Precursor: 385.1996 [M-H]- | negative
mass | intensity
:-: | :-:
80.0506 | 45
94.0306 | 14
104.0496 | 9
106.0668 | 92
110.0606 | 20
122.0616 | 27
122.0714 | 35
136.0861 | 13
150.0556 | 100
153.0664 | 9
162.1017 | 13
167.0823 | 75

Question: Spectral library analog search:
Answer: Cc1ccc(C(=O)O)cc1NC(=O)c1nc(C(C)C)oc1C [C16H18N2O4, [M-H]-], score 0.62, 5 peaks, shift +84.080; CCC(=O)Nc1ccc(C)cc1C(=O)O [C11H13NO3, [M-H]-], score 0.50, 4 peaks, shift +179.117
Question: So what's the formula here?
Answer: C19H26N6O3
Question: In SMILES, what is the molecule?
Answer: O=C(CN1C(=O)NC2(CCCC2)C1=O)N1CCCC(c2nnc3n2CCC3)C1
Question: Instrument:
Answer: Bruker timsTOF Pro 2
Question: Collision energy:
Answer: 60 eV
Question: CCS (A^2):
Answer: 189.5
